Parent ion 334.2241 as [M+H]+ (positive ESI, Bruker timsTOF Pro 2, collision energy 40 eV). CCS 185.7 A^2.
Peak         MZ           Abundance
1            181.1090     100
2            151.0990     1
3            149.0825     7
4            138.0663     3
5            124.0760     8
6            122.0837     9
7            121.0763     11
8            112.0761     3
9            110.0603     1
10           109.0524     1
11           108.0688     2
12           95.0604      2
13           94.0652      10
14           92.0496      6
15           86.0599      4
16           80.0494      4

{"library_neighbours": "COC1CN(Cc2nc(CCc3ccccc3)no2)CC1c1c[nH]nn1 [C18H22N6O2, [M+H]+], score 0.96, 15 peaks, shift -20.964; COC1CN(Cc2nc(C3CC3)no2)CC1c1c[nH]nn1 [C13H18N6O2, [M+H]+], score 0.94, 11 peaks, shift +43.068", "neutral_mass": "333.2165", "candidate_formulas": "C17H27N5O2 (+1.0 ppm), C17H35NOS2 (+2.5 ppm), C15H26F3N5 (+8.4 ppm), C17H32FNO2S (+9.1 ppm); 12 CHNOPSFCl formulas within 10 ppm", "formula": "C17H27N5O2", "fragments": "181.1090 C8H13N4O+, 149.0825 C7H9N4+, 124.0760 C7H10NO+, 122.0837 C7H10N2+, 121.0763 C7H9N2+, 94.0652 C6H8N+, 92.0496 C6H6N+, 86.0599 C4H8NO+", "smiles": "COC1CN(CC(=O)N(C2CCCC2)C2CC2)CC1c1c[nH]nn1"}
